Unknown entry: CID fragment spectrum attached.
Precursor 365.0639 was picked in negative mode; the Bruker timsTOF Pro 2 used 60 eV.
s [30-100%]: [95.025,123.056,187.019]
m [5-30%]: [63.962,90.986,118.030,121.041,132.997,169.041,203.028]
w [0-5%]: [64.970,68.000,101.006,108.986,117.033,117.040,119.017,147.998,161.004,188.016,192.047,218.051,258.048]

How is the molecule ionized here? [M-H]-. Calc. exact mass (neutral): 366.0708. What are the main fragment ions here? 203.028 C10H7N2OS-, 132.997 C4H5O3S-, 90.986 C2H3O2S-, 64.970 HO2S-, 63.962 O2S-. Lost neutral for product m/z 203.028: C6H10O3S. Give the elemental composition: C16H18N2O4S2. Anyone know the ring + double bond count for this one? 9. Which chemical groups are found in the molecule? amide, methoxy, benzene ring, thiazole. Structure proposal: COc1ccc(-c2nc(NC(=O)C3CCS(=O)(=O)C3)sc2C)cc1.
